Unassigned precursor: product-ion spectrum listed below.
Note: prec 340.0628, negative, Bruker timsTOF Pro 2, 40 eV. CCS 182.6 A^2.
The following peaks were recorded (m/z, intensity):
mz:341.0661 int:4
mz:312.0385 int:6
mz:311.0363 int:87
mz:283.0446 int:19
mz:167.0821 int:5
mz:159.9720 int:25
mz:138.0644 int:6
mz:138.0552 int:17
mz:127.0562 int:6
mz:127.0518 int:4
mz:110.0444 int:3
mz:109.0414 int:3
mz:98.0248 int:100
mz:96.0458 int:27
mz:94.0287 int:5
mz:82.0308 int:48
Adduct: [M-H]-
Precursor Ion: C15H16Cl2N3O2-
Formula: C15H17Cl2N3O2
Smiles: O=C1CC(C(=O)NC2CCN(c3ccc(Cl)cc3Cl)C2)CN1
